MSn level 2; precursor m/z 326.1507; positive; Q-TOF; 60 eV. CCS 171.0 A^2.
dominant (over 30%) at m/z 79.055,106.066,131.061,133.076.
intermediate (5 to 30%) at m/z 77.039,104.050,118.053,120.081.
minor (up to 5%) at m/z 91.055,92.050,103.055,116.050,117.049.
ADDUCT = [M+H]+
NEUTRAL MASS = 325.1426
PRECURSOR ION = C18H20N3O3+
FRAGMENTS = 133.076 C8H9N2+; 131.061 C8H7N2+; 120.081 C8H10N+; 118.053 C7H6N2+; 106.066 C7H8N+; 104.050 C7H6N+; 79.055 C6H7+; 77.039 C6H5+
DIAGNOSTIC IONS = 91.055 = benzyl/tropylium, 77.039 = phenyl
FORMULA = C18H19N3O3
RDBE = 11
GROUPS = carboxylic acid, amide, benzene ring, pyrimidine
SMILES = CC(C(=O)O)c1cccc(NC(=O)C2CCc3ncncc3C2)c1
